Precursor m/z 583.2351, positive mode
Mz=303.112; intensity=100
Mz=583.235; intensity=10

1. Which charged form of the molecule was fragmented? [2M+Na]+
2. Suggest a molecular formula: C14H17FN2O3
3. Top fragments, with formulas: 303.112 C14H17FN2NaO3+
4. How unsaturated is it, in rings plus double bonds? 7
5. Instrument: Bruker timsTOF Pro 2
6. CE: 20 eV
7. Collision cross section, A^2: 242.9
